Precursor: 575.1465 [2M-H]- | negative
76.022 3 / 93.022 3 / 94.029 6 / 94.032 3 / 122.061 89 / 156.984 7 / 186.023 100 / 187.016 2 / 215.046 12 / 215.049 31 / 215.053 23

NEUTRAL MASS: 288.0780
FORMULA: C11H16N2O5S
NAME: 2-(N-methyl-6-ethoxypyridine-3-sulfonamido)propanoic acid
SMILES: CCOc1ccc(S(=O)(=O)N(C)C(C)C(=O)O)cn1
INSTRUMENT: Bruker timsTOF Pro 2
COLLISION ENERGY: 60 eV
CCS: 221.7
